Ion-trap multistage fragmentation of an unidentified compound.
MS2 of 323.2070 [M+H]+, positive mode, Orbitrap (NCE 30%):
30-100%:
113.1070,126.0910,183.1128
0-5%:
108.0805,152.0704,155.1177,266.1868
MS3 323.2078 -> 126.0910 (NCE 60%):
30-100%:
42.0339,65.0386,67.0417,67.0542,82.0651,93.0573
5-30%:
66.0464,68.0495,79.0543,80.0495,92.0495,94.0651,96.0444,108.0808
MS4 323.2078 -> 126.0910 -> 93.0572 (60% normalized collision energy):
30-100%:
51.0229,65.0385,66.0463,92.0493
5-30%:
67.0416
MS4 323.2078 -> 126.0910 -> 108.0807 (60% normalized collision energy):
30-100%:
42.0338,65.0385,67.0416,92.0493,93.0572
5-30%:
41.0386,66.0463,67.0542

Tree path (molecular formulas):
C16H27N4O3+ -(C9H15N3O2)-> C7H12NO+ -(CH5O)-> C6H7N+
C16H27N4O3+ -(C9H15N3O2)-> C7H12NO+ -(H2O)-> C7H10N+
Chemical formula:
C16H26N4O3
Compound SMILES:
CC(C)CCc1noc(CNC2C(=O)NCC23CCOCC3)n1
